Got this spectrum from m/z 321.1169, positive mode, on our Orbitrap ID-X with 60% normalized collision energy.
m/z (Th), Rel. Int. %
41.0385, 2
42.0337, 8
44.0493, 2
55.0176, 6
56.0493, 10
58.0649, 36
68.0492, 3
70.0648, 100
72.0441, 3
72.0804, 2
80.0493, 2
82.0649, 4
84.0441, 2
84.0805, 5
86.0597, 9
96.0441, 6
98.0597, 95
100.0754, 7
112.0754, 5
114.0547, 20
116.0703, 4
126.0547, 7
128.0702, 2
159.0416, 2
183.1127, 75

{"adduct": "[M+H]+", "formula": "C12H15F3N4O3", "precursor_ion": "C12H16F3N4O3+"}
